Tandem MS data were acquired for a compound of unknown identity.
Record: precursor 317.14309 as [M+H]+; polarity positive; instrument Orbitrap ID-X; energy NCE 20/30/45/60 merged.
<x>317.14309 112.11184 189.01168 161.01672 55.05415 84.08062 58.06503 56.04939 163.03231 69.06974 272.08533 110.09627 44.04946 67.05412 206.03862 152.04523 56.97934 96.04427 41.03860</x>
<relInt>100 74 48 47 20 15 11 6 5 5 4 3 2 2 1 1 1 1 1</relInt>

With [M+H]+ as the ion type, we get M = 317.14309 - 1.0073 = 316.1358.
Of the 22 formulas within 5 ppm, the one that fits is C16H20N4OS (+0.1 ppm, RDBE 9).
Breaking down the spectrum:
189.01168 C9H5N2OS+, loss of C7H16N2
161.01672 C8H5N2S+, loss of C8H16N2O
112.11184 C7H14N+, loss of C9H7N3OS
84.08062 C5H10N+, loss of C11H11N3OS; tetrahydropyridinium (piperidine type)
55.05415 C4H7+, loss of C12H14N4OS
It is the C16H20N4OS compound drawn as CCN1CCC(NC(=O)c2cnc(-c3ccccn3)s2)CC1.
